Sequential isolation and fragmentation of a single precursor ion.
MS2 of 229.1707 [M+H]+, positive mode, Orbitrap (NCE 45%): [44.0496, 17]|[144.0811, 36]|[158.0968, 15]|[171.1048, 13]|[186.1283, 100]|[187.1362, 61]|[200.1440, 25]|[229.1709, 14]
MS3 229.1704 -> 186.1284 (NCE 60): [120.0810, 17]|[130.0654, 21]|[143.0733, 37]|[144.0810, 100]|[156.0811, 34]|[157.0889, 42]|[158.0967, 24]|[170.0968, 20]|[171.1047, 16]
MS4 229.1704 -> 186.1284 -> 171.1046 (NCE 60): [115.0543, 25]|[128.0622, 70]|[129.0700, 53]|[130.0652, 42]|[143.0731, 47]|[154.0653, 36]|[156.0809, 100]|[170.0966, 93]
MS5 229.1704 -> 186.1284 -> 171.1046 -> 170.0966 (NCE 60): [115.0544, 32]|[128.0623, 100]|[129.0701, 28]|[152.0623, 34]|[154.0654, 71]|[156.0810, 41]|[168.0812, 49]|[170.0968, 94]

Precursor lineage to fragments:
C15H21N2+ -(C2H5N)-> C13H16N+ -(CH3)-> C12H13N+ -(H)-> C12H12N+
{"formula": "C15H20N2", "smiles": "c1ccc2c3c1C1CCCC1CN3CCNC2", "name": "Vabicaserin"}
